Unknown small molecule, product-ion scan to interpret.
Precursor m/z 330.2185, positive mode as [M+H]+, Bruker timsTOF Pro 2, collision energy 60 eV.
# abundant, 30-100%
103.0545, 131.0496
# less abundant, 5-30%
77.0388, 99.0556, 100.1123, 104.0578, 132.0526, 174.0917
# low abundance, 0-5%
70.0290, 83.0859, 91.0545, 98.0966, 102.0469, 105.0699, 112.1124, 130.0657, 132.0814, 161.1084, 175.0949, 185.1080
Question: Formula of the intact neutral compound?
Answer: C19H27N3O2
Question: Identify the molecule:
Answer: 1-[2-(2-methylpiperidin-1-yl)-2-oxoethyl]-7-phenyl-1,4-diazepan-5-one
Question: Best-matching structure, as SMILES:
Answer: O=C1CC(c2ccccc2)N(CC(=O)N2CCCCC2C)CCN1
